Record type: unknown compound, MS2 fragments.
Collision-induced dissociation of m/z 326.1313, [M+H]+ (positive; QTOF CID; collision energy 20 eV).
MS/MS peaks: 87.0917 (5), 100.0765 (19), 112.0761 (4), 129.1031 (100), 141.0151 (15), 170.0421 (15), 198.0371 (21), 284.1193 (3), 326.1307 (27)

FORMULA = C15H17F2N3O3
GROUPS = amide; lactam; benzene ring; aryl fluoride
SMILES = CN1CCN(C(=O)CNC(=O)c2ccc(F)c(F)c2)CCC1=O
NAME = 3,4-difluoro-N-[2-(4-methyl-5-oxo-1,4-diazepan-1-yl)-2-oxoethyl]benzamide
